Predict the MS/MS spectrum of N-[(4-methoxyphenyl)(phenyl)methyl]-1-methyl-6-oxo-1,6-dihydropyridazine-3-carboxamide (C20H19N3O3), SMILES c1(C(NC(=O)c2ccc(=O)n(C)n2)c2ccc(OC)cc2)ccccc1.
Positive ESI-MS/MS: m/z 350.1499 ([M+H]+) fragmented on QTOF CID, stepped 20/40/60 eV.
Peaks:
mz,intensity,formula
152.063,3,C12H8+
153.071,13,C12H9+
154.078,14,C12H10+
165.071,25,C13H9+
166.078,12,C13H10+
167.086,4,C13H11+
181.066,8,C13H9O+
182.073,16,C11H8N3+
197.097,100,C14H13O+
212.108,8,C14H14NO+
350.151,57,C20H20N3O3+
Ion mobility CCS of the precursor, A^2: 198.2
